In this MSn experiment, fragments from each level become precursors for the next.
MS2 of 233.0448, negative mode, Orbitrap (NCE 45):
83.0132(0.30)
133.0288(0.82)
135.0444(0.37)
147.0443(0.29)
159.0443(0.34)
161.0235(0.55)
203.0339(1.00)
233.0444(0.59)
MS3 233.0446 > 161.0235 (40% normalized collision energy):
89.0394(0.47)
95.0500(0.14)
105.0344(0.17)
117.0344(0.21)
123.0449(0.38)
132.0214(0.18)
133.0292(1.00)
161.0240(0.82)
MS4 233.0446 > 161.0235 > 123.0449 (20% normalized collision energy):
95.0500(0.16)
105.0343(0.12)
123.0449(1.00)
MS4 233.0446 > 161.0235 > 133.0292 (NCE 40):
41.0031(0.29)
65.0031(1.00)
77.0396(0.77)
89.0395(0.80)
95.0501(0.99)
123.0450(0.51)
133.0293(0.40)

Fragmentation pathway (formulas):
C12H9O5- -(C3H4O2)-> C9H5O3- -(CO)-> C8H5O2-
What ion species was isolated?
[M-H]-
Identify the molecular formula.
C12H10O5
Can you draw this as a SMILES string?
CC(=O)c1cc2c(CO)cc(O)cc2oc1=O
Compound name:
Armillarisin A
